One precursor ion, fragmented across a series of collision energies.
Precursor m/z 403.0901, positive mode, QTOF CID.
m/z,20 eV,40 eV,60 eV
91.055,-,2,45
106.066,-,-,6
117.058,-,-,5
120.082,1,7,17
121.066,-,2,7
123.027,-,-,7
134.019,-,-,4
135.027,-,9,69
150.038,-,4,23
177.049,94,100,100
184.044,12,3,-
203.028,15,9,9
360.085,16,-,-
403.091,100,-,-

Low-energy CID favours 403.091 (C18H19N4O3S2+), whereas high-energy CID favours 177.049 (C9H9N2S+).
adduct	[M+H]+
fragments	360.085 C17H18N3O2S2+, 203.028 C10H7N2OS+, 184.044 C8H10NO2S+, 177.049 C9H9N2S+, 120.082 C8H10N+, 91.055 C7H7+
formula	C18H18N4O3S2
smiles	N(C(=O)NCc1ccc(S(N)(=O)=O)cc1C)c1ncc(-c2ccccc2)s1
